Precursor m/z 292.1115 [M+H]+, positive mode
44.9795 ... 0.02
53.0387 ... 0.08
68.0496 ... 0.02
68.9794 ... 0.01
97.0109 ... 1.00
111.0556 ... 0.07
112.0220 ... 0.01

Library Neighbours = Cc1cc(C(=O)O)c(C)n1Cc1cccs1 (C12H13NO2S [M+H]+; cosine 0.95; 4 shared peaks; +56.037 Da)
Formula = C14H17N3O2S
Smiles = COc1nccc(C(=O)N(Cc2cccs2)C(C)C)n1
Instrument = Orbitrap ID-X
Collision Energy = NCE 60
